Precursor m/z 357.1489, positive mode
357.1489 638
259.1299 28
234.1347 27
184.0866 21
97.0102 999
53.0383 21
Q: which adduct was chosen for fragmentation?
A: [M+H]+
Q: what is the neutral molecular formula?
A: C17H20N6OS
Q: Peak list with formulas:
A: 97.0102 C5H5S+
Q: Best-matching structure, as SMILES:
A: Cn1ncc2c(N3CCCCC3)nc(C(=O)NCc3cccs3)nc21
Q: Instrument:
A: Orbitrap ID-X
Q: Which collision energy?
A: NCE 15/20/30/60 merged
